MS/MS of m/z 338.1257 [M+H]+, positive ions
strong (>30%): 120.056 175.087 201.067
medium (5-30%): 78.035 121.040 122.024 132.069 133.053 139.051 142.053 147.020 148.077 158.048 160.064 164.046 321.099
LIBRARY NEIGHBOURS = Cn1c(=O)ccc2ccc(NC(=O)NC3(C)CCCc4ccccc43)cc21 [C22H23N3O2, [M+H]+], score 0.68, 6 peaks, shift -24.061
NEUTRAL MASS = 337.1175
FORMULA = C17H15N5O3
PRECURSOR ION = C17H16N5O3+
FRAGMENTS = 201.067 C11H9N2O2+; 175.087 C10H11N2O+; 164.046 C7H6N3O2+; 120.056 C6H6N3+; 78.035 C5H4N+
RDBE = 13
SMILES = c1(C(=O)Nc2cnccc2C(N)=O)ccn(-c2ccc(OC)cc2)n1
INSTRUMENT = Bruker timsTOF Pro 2
COLLISION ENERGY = 40 eV
CCS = 186.8
